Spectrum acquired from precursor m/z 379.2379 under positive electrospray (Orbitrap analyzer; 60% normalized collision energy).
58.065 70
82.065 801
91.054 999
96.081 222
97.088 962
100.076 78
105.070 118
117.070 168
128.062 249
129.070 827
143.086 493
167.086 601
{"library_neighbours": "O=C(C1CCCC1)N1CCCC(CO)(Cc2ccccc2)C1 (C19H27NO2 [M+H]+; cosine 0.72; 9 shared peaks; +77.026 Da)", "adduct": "[M+H]+", "formula": "C24H30N2O2", "fragments": "97.088 C6H11N+; 91.054 C7H7+; 82.065 C5H8N+", "diagnostic_ions": "100.076 = methylene-morpholinium", "groups": "lactam; tertiary amine; benzene ring; morpholine", "smiles": "CCN1CC(CCN2CCOCC2)C(c2ccccc2)(c2ccccc2)C1=O", "name": "doxapram"}
